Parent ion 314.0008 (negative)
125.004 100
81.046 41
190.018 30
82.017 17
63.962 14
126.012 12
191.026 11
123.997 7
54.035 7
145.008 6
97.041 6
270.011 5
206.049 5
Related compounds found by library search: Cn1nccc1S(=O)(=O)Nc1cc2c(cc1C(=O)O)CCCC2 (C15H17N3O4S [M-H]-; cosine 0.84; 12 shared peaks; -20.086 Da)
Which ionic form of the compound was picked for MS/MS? [M-H]-
Neutral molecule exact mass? 315.0081
What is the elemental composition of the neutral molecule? C11H10ClN3O4S
Connectivity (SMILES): Cn1nccc1S(=O)(=O)Nc1ccc(Cl)cc1C(=O)O
Instrument: Orbitrap ID-X
CE: NCE 60
